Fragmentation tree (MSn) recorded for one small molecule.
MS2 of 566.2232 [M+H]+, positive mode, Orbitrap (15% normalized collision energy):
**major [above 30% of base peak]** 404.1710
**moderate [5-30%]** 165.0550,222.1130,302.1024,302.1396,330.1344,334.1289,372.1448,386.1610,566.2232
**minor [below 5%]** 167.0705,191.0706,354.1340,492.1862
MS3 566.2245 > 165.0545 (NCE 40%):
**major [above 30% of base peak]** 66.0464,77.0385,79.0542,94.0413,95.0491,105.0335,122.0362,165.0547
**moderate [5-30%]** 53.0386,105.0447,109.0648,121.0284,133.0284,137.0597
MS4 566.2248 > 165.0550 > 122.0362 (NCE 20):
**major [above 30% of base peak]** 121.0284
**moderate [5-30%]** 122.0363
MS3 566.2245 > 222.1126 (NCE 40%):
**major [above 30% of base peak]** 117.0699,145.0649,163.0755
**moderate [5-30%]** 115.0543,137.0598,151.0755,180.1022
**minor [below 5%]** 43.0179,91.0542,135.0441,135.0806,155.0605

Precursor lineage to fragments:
C27H36NO12+ -(C18H27NO9)-> C9H9O3+ -(C2H3O)-> C7H6O2+
C27H36NO12+ -(C15H20O9)-> C12H16NO3+
formula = C27H35NO12
np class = Alkaloids / Tyrosine alkaloids
smiles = C(C1C(C(=O)OC)=COC(OC2OC(CO)C(O)C(O)C2O)C1C=C)C1c2cc(O)c(O)cc2CCN1C(C)=O
name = Ipecoside
